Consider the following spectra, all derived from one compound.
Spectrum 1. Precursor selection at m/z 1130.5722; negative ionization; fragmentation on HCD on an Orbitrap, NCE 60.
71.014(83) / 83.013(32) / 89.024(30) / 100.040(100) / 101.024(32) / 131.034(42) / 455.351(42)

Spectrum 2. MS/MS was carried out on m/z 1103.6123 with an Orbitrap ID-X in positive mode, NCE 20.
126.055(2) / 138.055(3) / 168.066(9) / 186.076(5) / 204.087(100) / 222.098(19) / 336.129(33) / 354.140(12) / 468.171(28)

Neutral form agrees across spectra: 1085.5740 from 1130.5722 as [M+HCOO]-, 1085.5785 from 1103.6123 as [M+NH4]+.
{"formula": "C54H87NO21", "fragments": "from the [M+NH4]+ precursor, 468.171 C18H30NO13+, 204.087 C8H14NO5+", "smiles": "CC(=O)NC1C(OC2CCC3(C)C(CCC4(C)C3CC=C3C5CC(C)(C)CCC5(C(=O)OC5OC(CO)C(O)C(O)C5O)CCC34C)C2(C)C)OC(COC2OCC(O)C(O)C2OC2OCC(O)C(O)C2O)C(O)C1O"}
